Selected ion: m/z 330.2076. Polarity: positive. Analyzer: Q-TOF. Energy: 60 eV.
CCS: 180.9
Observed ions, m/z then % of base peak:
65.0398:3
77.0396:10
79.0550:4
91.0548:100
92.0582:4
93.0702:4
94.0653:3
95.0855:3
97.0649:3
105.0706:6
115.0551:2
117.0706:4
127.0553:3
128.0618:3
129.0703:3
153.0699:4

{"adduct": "[M+H]+", "formula": "C20H27NO3", "smiles": "O=C(CC1CC(c2ccccc2)C1)NC1CC(O)C12CCOCC2"}
